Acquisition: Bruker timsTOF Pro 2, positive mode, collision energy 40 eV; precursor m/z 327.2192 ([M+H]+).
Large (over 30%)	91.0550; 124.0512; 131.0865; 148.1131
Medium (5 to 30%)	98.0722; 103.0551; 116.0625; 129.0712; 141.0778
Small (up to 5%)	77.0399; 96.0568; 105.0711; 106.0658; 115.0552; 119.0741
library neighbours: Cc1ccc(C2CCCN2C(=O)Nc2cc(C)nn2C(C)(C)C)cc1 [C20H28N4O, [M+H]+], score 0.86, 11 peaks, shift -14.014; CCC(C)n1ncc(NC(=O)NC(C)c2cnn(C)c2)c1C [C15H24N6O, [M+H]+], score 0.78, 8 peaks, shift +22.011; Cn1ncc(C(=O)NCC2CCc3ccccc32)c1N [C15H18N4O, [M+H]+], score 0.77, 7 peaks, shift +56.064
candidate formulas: C19H26N4O (+3.9 ppm), C9H24F2N10O (+5.1 ppm), C14H26F4N4 (+7.9 ppm), C13H31FN4O2S (-10.0 ppm); 19 CHNOPSFCl formulas within 10 ppm
formula: C19H26N4O
fragments: 131.0865 C10H11+; 124.0512 C5H6N3O+; 91.0550 C7H7+
name: 1-(1-tert-butyl-3-methyl-1H-pyrazol-5-yl)-3-[(1-phenylcyclopropyl)methyl]urea
smiles: Cc1cc(NC(=O)NCC2(c3ccccc3)CC2)n(C(C)(C)C)n1
